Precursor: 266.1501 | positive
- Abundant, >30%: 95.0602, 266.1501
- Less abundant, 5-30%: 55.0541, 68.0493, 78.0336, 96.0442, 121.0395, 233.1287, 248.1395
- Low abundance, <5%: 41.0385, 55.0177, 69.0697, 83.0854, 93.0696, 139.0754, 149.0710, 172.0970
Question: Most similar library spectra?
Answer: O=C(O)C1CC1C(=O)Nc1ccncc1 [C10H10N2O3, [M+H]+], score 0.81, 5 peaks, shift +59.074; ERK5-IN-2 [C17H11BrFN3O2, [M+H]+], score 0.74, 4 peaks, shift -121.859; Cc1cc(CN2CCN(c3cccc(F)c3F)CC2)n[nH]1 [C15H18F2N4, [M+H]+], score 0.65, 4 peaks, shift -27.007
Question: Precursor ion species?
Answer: [M+H]+
Question: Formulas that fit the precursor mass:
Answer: C13H19N3O3 (+0.7 ppm), C11H21F2N3S (+1.5 ppm), C10H20FN3O4 (-3.6 ppm); 5 CHNOPSFCl formulas within 5 ppm
Question: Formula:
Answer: C13H19N3O3
Question: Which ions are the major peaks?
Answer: 248.1395 C13H18N3O2+; 233.1287 C13H17N2O2+; 95.0602 C5H7N2+
Question: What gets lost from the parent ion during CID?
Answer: H2O (water) to 248.1395
Question: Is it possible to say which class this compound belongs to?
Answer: Organoheterocyclic compounds / Pyridines and derivatives
Question: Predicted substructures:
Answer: amide; pyridine
Question: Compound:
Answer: pyroxamide
Question: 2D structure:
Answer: O=C(CCCCCCC(=O)Nc1cccnc1)NO
Question: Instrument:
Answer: Orbitrap ID-X
Question: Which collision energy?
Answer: stepped or merged NCE 15/20/30/60
